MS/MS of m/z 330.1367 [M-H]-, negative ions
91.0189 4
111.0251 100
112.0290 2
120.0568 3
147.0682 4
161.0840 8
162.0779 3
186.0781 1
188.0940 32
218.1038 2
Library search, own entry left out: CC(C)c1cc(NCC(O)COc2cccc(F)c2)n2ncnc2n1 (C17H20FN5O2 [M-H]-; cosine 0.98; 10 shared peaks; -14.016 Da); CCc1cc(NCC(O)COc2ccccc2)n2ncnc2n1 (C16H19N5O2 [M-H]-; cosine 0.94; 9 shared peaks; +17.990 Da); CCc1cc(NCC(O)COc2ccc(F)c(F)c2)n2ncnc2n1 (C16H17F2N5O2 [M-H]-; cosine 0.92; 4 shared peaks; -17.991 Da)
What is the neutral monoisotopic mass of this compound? 331.1445
Formula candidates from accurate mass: C9H26N5O4PS (-1.0 ppm), C16H18FN5O2 (-1.4 ppm), C15H23ClFN3O2 (-7.0 ppm), C11H24F2N3O4P (-9.9 ppm), C13H21F4NO4 (+10.0 ppm); 43 CHNOPSFCl formulas within 10 ppm
Formula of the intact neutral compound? C16H18FN5O2
For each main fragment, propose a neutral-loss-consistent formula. 188.0940 C9H10N5-; 147.0682 C7H7N4-; 111.0251 C6H4FO-
Structural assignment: CCc1cc(NCC(O)COc2cccc(F)c2)n2ncnc2n1
MS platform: Bruker timsTOF Pro 2
CE: 40 eV
CCS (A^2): 182.9
